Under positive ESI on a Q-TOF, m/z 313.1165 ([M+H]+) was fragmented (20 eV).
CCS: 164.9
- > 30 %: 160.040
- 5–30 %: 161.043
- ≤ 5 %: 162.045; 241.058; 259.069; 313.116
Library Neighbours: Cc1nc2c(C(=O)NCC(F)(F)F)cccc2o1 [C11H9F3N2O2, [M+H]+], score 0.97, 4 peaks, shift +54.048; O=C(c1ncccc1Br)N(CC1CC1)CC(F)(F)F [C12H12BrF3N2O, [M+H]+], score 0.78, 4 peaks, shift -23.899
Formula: C15H15F3N2O2
Smiles: Cc1nc2c(C(=O)N(CC(F)(F)F)C3CCC3)cccc2o1
